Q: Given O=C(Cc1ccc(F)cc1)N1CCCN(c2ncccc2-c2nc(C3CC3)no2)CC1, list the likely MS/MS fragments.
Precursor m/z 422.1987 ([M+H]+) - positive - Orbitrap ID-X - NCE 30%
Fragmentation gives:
194.0975 999 C11H13FNO+
229.1085 662 C12H13N4O+
286.1665 572 C15H20N5O+
422.1984 404 C23H25FN5O2+
243.1241 275 C13H15N4O+
161.0708 236
241.1084 163 C13H13N4O+
180.0820 87 C10H11FNO+
204.1132 83 C11H14N3O+
58.0650 80 C3H8N+
109.0449 62 C7H6F+
220.1134 57 C13H15FNO+
159.0553 47
379.1564 41 C21H20FN4O2+
147.0555 40
186.1025 25 C11H12N3+
